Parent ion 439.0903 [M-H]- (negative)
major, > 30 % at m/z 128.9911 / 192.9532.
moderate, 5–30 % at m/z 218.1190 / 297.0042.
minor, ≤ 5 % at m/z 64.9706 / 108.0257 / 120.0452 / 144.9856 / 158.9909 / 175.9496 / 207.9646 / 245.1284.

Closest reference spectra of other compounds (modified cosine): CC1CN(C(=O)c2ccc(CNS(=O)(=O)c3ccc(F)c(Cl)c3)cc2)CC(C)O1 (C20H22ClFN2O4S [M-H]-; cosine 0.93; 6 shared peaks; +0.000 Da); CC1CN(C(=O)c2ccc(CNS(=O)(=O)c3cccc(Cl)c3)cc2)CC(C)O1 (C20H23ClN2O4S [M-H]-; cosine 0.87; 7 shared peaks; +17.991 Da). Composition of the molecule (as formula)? C20H22ClFN2O4S. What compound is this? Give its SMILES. N(CC1CCCCO1)C(=O)c1ccc(CNS(=O)(=O)c2ccc(F)c(Cl)c2)cc1. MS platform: Bruker timsTOF Pro 2. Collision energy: 60 eV. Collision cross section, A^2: 208.2.
